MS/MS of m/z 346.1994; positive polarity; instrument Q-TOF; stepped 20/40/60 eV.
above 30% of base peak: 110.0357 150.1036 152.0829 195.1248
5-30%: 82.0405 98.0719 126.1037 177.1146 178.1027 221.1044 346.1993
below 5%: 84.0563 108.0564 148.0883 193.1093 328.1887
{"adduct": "[M+H]+", "neutral_mass": "345.1913", "precursor_ion": "C16H24N7O2+", "formula": "C16H23N7O2", "smiles": "CC(C)n1ccc(NC(=O)NC2CCCN(c3ccn(C)n3)C2=O)n1"}
